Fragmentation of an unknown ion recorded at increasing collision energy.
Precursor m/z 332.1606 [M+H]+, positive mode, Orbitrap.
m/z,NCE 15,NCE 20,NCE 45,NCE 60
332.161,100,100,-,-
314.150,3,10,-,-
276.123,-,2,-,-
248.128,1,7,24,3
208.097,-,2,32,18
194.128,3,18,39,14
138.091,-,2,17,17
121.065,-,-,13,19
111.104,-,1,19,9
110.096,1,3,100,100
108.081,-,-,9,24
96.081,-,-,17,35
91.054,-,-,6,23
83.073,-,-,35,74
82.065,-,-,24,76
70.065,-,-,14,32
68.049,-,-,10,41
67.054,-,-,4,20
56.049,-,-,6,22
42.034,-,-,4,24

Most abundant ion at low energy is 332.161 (C17H22N3O4+); at high energy it is 110.096 (C7H12N+).
Which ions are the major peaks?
248.128 C14H18NO3+; 208.097 C11H14NO3+; 194.128 C10H16N3O+; 138.091 C8H12NO+; 121.065 C8H9O+; 111.104 C7H13N+; 110.096 C7H12N+; 108.081 C7H10N+
Which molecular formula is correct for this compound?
C17H21N3O4
Structure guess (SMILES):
Cc1noc(C2CCCN(CCOc3cccc(C(=O)O)c3)C2)n1
